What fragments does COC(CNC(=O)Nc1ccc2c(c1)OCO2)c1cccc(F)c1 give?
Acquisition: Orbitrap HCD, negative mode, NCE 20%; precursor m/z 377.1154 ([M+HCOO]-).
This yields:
41.998, 15.6 [CNO-]
44.998, 100.0 [CHO2-]
136.040, 33.2
136.056, 20.8
179.045, 13.9
299.083, 4.9 [C16H12FN2O3-]
331.109, 54.3 [C17H16FN2O4-]
